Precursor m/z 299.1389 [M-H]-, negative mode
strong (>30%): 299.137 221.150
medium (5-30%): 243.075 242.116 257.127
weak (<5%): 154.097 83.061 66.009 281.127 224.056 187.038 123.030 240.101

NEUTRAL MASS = 300.1465
CANDIDATE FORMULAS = C12H20F4N2O2 (+0.3 ppm), C12H21ClN6O (-1.2 ppm), C11H25ClN2O5 (+3.3 ppm), C17H20N2O3 (-4.1 ppm); 16 CHNOPSFCl formulas within 5 ppm
FORMULA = C12H21ClN6O
NEUTRAL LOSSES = C2H2O (ketene) to 257.127; C4H8 (butene) to 243.075
NAME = Acetic acid N'-butyl-N'-(4-chloro-6-isopropylamino-[1,3,5]triazin-2-yl)-hydrazide
SMILES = CCCCN(NC(C)=O)c1nc(Cl)nc(NC(C)C)n1
INSTRUMENT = Orbitrap ID-X
COLLISION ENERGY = 20% (normalized)
